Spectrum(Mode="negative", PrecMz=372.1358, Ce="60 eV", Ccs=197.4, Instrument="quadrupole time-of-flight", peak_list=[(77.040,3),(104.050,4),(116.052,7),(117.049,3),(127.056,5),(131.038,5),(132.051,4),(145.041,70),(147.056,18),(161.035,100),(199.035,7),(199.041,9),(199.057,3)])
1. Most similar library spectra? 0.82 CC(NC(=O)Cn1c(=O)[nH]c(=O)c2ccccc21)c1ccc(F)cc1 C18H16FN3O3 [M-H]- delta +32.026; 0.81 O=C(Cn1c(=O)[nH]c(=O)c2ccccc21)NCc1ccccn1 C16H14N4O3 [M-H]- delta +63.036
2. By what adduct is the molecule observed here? [M-H]-
3. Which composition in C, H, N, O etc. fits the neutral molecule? C22H19N3O3
4. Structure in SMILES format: c1(=O)[nH]c(=O)n(CC(=O)NC(C)c2ccc3ccccc3c2)c2ccccc12
5. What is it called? 2-(2,4-dioxo-1,2,3,4-tetrahydroquinazolin-1-yl)-N-[1-(naphthalen-2-yl)ethyl]acetamide
